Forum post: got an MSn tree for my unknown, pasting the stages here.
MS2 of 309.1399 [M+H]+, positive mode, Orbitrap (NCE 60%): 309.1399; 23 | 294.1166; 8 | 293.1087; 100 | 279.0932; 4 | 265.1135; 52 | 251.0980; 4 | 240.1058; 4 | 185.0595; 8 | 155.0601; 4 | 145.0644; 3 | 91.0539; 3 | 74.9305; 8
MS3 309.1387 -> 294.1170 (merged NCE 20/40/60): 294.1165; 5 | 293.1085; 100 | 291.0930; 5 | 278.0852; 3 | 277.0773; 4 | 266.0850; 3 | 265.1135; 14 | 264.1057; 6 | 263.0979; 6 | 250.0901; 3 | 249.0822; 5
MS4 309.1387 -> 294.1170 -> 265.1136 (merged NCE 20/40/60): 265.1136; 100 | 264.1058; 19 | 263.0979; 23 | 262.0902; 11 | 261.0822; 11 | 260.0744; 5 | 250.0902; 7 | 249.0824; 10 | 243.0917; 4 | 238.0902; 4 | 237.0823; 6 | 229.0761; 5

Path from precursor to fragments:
C19H18FN2O+ -(CH3)-> C18H15FN2O+ -(CHO)-> C17H14FN2+
{"formula": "C19H17FN2O", "smiles": "COc1cccc(N2CCc3c(C)nc4c(F)cccc4c32)c1"}
